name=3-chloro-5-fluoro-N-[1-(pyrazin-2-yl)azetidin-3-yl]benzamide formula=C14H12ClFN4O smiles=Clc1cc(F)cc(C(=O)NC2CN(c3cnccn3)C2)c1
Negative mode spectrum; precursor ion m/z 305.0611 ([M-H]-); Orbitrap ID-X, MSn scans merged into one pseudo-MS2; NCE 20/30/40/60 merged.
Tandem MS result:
moz = [41.998, 67.030, 94.041, 108.985, 128.991, 171.002, 198.012, 305.060]
int = [56, 10, 100, 95, 91, 20, 84, 58]
